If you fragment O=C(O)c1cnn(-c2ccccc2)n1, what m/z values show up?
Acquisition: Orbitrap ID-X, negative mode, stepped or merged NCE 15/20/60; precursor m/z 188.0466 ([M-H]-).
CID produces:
No. | m/z | Relative intensity
:--- | :--- | :---
1 | 41.0141 | 195
2 | 92.0501 | 355
3 | 117.0453 | 826
4 | 144.0561 | 1000
5 | 188.0457 | 26
